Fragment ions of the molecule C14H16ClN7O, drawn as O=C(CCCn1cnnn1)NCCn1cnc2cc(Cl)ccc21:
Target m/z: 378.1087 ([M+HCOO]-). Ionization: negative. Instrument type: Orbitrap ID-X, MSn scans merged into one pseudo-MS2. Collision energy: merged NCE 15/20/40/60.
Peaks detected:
strong (>30%): 151.0067 [C7H4ClN2-] 332.1026 [C14H15ClN7O-] 304.0964
medium (5-30%): 69.0204 [CHN4-] 115.0302 [C7H3N2-] 41.0143
weak (<5%): 61.9879 126.0672
